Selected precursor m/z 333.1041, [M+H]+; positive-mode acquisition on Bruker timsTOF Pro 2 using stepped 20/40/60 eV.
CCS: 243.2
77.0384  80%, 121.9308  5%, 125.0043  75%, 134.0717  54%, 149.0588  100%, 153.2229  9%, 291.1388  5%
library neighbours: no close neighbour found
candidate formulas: C10H22FN2O5PS (-0.9 ppm), C14H21ClN2O3S (+2.1 ppm), C10H20O12 (+4.1 ppm), C17H17FN2O2S (-8.0 ppm); 82 CHNOPSFCl formulas within 10 ppm
formula: C14H21ClN2O3S
groups: amide, sulfonamide, benzene ring, aryl chloride
name: N-[2-(4-chlorophenyl)ethyl]-3-(dimethylsulfamoyl)-N-methylpropanamide
smiles: CN(CCc1ccc(Cl)cc1)C(=O)CCS(=O)(=O)N(C)C
